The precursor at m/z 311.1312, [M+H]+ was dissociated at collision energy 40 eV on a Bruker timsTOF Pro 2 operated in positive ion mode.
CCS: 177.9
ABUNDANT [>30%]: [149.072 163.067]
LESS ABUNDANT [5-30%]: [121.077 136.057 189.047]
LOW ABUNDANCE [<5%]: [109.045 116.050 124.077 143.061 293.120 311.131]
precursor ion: C17H16FN4O+
formula: C17H15FN4O
groups: amide; benzene ring; pyridine; pyrazole; aryl fluoride
smiles: Cc1ccc(NC(=O)c2ccn(-c3cccc(F)c3)n2)c(C)n1
